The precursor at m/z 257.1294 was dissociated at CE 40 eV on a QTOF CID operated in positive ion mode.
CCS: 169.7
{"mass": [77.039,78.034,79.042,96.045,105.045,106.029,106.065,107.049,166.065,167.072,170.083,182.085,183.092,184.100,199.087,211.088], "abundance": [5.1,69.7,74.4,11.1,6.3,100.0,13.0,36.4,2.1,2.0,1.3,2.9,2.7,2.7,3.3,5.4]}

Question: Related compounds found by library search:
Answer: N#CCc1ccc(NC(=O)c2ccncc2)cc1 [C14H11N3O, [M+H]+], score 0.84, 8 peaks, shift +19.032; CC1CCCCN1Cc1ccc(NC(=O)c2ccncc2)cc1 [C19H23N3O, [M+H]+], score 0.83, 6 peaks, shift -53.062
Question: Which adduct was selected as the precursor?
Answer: [M+H]+
Question: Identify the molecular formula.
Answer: C15H16N2O2
Question: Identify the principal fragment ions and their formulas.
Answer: 106.029 C6H4NO+, 79.042 C5H5N+, 78.034 C5H4N+
Question: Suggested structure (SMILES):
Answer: CCOCc1ccc(NC(=O)c2ccncc2)cc1
